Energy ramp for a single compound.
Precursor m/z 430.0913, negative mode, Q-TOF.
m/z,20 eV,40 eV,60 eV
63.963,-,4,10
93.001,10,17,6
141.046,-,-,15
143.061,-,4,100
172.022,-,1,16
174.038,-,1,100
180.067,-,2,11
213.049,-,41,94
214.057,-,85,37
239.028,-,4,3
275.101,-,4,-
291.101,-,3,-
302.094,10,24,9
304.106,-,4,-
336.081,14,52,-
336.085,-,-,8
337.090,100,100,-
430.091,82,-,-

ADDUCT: [M-H]-
FRAGMENTS: 336.081 C18H14N3O2S-; 213.049 C12H9N2S-; 93.001 C2H5O2S-
FORMULA: C20H21N3O4S2
SMILES: CCS(=O)(=O)N1CCc2cc(-c3csc(CC(=O)NCc4ccco4)n3)ccc21
